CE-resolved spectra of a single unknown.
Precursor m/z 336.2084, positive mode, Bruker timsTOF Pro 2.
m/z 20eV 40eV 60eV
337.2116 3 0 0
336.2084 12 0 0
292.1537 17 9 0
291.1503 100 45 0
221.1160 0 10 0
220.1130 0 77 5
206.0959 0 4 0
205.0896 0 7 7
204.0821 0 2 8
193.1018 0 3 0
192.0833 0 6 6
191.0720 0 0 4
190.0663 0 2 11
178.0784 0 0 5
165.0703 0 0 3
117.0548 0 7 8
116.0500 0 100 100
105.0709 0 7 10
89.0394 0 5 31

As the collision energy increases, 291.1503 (C19H19N2O+) gives way to 116.0500 (C8H6N+) as the dominant ion.
{"adduct": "[M+H]+", "fragments": "291.1503 C19H19N2O+, 220.1130 C16H14N+, 116.0500 C8H6N+, 105.0709 C8H9+, 89.0394 C7H5+", "formula": "C21H25N3O", "smiles": "Cc1cccc(CC(=O)N(CCN(C)C)Cc2cccc(C#N)c2)c1"}
